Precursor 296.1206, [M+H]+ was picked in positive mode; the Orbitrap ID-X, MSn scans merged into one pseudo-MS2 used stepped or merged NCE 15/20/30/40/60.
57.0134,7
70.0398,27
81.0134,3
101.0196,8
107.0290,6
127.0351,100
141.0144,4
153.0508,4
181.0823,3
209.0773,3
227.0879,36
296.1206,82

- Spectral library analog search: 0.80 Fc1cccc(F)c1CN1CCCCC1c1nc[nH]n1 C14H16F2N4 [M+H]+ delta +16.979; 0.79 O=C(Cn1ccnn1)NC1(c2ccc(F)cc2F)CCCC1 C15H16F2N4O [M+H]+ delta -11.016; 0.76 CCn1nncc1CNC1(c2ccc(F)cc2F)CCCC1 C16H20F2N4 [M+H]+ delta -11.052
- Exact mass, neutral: 295.1132
- Formula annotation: C14H15F2N3O2
- Which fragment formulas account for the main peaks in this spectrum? 227.0879 C12H13F2O2+; 141.0144 C7H3F2O+; 127.0351 C7H5F2+; 107.0290 C7H4F+; 70.0398 C2H4N3+
- Degree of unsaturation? 8
- Molecular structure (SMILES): OCC1COC(Cn2cncn2)(c2ccc(F)cc2F)C1
